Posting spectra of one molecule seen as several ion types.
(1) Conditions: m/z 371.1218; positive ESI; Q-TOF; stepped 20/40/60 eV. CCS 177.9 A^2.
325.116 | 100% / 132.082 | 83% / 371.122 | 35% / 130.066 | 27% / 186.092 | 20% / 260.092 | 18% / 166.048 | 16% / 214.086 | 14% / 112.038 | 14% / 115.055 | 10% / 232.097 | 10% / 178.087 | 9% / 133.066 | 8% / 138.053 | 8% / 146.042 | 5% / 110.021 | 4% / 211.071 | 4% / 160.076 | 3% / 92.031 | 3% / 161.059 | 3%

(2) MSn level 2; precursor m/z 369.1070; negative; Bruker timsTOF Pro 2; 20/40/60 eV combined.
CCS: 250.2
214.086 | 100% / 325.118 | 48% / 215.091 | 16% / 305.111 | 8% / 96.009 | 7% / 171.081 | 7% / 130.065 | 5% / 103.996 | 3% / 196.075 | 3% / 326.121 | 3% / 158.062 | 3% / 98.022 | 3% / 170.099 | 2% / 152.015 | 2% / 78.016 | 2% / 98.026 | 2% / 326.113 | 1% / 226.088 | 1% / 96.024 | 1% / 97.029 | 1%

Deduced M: 370.1145 from 371.1218 as [M+H]+; 370.1143 from 369.1070 as [M-H]-.
1. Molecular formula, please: C17H17F3N2O4
2. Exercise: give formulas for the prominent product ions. from the [M+H]+ precursor, 325.116 C16H16F3N2O2+, 260.092 C14H14NO4+, 214.086 C13H12NO2+, 166.048 C6H7F3NO+, 130.066 C6H9FNO+
3. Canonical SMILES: C(=O)(O)C1CN(C(=O)C2CC(=O)N(CC(F)(F)F)C2)Cc2ccccc21
